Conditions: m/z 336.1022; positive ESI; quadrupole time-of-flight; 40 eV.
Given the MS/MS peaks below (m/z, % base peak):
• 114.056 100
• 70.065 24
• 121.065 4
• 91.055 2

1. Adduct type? [M+H]+
2. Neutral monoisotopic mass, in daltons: 335.0940
3. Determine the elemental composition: C15H17N3O4S
4. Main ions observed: 121.065 C8H9O+, 114.056 C5H8NO2+, 70.065 C4H8N+
5. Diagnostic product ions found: 91.055 = benzyl/tropylium
6. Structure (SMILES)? c1cccc(OC)c1Cc1nnc(SCCN2CCOC2=O)o1
